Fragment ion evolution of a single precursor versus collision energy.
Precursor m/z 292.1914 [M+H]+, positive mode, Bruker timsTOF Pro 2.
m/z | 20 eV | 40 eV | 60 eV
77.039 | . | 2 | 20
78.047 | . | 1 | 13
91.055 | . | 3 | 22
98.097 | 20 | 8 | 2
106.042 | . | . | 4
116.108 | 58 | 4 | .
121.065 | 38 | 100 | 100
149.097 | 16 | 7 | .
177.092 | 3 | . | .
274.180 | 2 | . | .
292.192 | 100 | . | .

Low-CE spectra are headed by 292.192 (C17H26NO3+); high-CE spectra are headed by 121.065 (C8H9O+).
1. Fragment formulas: 149.097 C10H13O+; 121.065 C8H9O+; 116.108 C6H14NO+; 98.097 C6H12N+; 91.055 C7H7+; 78.047 C6H6+; 77.039 C6H5+
2. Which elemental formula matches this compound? C17H25NO3
3. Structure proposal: C(C)(Cc1ccc(OC)cc1)C(=O)N1CCC(O)CC1C
